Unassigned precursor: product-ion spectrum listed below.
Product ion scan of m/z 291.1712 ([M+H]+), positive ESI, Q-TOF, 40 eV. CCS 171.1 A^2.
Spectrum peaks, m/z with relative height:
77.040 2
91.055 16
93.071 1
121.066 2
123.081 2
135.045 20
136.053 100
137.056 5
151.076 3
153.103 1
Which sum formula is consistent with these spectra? C16H22N2O3
Assigned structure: COc1cccc(CNc2cc(C(C)(C)C)on2)c1OC
